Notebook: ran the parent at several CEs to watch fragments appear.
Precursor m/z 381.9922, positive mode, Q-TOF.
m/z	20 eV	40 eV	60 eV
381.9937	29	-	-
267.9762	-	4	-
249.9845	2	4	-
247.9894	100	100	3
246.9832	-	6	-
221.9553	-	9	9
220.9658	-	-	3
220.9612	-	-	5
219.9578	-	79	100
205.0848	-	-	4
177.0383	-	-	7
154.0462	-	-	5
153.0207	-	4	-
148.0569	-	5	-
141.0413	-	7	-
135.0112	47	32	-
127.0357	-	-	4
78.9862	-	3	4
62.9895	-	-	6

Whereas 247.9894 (C9H9BrF2N+) is the most intense fragment under gentle conditions, 219.9578 (C7H5BrF2N+) prevails under harsh ones.
adduct	[M+H]+
formula	C13H14BrF2NO3S
smiles	C1CCN(C(=O)C(C)S(C)(=O)=O)c2c(F)cc(F)c(Br)c21
name	1-(5-bromo-6,8-difluoro-1,2,3,4-tetrahydroquinolin-1-yl)-2-methanesulfonylpropan-1-one
